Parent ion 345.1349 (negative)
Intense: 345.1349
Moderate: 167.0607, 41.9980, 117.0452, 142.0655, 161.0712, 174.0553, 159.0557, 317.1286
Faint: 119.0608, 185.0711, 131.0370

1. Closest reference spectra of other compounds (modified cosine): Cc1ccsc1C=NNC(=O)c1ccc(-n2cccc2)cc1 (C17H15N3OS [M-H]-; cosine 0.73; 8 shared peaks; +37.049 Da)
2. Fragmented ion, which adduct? [M-H]-
3. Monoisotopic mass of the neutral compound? 346.1430
4. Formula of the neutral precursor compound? C20H18N4O2
5. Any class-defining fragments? 41.9980 = cyanate
6. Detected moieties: amide; benzene ring; pyridine
7. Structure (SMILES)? CC(=O)Nc1ccc(C=NNC(=O)c2cc3ccccc3nc2C)cc1
8. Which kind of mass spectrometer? Orbitrap ID-X
9. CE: stepped or merged NCE 20/45/60
